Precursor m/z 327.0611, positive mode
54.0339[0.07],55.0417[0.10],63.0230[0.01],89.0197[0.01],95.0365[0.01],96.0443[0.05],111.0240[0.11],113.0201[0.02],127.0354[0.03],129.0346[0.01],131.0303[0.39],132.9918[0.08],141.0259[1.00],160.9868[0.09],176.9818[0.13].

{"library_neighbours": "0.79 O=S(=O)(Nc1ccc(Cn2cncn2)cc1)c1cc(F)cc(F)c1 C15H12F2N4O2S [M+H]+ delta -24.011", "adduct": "[M+H]+", "formula": "C14H12F2N2O3S", "groups": "sulfonamide, benzene ring, pyridine, aryl fluoride", "smiles": "O=S(=O)(c1cc(F)cc(F)c1)N1CC(Oc2ccncc2)C1", "instrument": "Orbitrap ID-X", "collision_energy": "60% (normalized)"}
